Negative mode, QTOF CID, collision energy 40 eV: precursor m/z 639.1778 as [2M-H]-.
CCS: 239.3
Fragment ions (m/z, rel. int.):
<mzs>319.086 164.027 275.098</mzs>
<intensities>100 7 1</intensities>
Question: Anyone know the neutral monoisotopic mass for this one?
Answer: 320.0928
Question: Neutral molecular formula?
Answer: C16H17ClN2O3
Question: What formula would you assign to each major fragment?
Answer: 319.086 C16H16ClN2O3-; 164.027 C9H7ClN-
Question: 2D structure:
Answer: Cn1c(C(=O)N2CCC(C(=O)O)CC2)c(Cl)c2ccccc21
Question: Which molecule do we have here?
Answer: 1-(3-chloro-1-methyl-1H-indole-2-carbonyl)piperidine-4-carboxylic acid
